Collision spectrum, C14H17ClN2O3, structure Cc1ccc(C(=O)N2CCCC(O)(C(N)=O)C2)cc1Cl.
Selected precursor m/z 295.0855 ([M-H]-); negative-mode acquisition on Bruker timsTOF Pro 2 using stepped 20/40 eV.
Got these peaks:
Intense (>30%): 295.0855,250.0651,232.0538
Moderate (5-30%): 259.0644
Faint (<5%): 124.0417
Collision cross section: 170.0
